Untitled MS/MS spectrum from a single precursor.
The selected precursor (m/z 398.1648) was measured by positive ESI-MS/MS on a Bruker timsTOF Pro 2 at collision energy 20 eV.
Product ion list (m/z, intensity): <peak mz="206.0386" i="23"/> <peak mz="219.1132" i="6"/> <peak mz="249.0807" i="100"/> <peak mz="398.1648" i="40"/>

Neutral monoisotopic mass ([M+H]+): 398.1648 - 1.0073 = 397.1575 Da
Candidate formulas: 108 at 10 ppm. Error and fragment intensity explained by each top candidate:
C21H29Cl2NO2 0.0 ppm, 100%
C20H23N5O2S +0.7 ppm, 100%
C14H29Cl2N7S -1.8 ppm, 100%
C15H18F3N9O -2.8 ppm, 100%
C15H24ClN9S +2.9 ppm, 100%
Candidates C20H23N5O2S and C21H29Cl2NO2 explain the spectrum equally; C20H23N5O2S is correct (+0.7 ppm, RDBE 12).
MS2 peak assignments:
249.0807 C11H13N4OS+, loss of C9H11NO
219.1132 C12H15N2O2+, loss of C8H9N3S
206.0386 C9H8N3OS+, loss of C11H16N2O
Annotated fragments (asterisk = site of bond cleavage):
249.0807 *CCN(*)C(=O)c1sc(-c2cnn(C)c2)nc1C
219.1132 *C(=O)N1CCNCC1c1ccccc1OC
206.0386 *C(=O)c1sc(-c2cnn(C)c2)nc1C
It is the C20H23N5O2S compound drawn as COc1ccccc1C1CNCCN1C(=O)c1sc(-c2cnn(C)c2)nc1C.
